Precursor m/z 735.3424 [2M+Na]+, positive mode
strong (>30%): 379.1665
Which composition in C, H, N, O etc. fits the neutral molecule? C17H28N2O4S. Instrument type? Bruker timsTOF Pro 2. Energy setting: 40 eV. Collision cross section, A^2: 268.1.
